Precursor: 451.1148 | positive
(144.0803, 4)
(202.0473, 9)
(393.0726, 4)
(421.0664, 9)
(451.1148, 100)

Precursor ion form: [M+Na]+. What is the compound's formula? C21H21ClN4O4. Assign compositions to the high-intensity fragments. 421.0664 C19H15ClN4NaO4+, 393.0726 C18H15ClN4NaO3+, 202.0473 C9H9NNaO3+. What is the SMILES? COc1ccc(C=NNC(=O)c2ccn(Cc3ccc(Cl)cc3)n2)c(OC)c1OC. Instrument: Orbitrap ID-X. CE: stepped or merged NCE 20/45/60.
